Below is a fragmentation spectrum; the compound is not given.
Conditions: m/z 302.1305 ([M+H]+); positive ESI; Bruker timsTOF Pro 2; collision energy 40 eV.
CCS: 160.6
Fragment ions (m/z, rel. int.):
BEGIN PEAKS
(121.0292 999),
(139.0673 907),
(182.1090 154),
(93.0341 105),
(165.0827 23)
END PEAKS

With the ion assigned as [M+H]+, the free molecule has mass 302.1305 - 1.0073 = 301.1232.
Formula: C16H16FN3O2, +1.9 ppm, RDBE 10 (one of 32 candidates at 10 ppm).
Reading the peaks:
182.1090 C9H13FN3+, loss of C7H4O2
139.0673 C7H8FN2+, loss of C9H9NO2
121.0292 C7H5O2+, loss of C9H12FN3
Q: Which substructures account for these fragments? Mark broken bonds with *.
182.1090 *N1CCN(c2ncccc2F)CC1
121.0292 *C(=O)c1ccccc1O
Record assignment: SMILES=O=C(c1ccccc1O)N1CCN(c2ncccc2F)CC1; formula=C16H16FN3O2
